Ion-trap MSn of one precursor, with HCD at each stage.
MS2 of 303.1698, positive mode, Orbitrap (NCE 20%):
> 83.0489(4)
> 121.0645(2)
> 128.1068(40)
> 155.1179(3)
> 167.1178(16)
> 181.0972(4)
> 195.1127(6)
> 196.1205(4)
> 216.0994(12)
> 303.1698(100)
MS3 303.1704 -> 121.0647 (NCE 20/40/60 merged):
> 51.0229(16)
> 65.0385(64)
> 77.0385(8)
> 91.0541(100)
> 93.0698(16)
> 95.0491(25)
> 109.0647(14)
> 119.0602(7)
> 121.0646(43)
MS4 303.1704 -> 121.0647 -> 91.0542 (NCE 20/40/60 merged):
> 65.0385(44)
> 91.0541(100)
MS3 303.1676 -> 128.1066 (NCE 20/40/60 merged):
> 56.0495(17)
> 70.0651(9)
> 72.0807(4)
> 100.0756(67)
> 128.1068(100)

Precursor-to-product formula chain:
C17H23N2O3+ -(C9H14N2O2)-> C8H9O+ -(CH2O)-> C7H7+
Ion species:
[M+H]+
Empirical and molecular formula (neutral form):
C17H22N2O3
Molecular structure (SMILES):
Cc1ccccc1OCC(=O)NN=C1CC(=O)CC(C)(C)C1
